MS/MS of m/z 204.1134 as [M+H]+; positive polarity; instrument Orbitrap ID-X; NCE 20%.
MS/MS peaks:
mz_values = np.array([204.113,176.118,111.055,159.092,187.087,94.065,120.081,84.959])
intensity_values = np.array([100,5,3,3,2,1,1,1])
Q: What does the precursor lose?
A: CO (carbon monoxide) to 176.118
Q: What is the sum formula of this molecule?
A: C11H13N3O
Q: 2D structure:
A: CC1CC(=O)NN=C1c1ccc(N)cc1
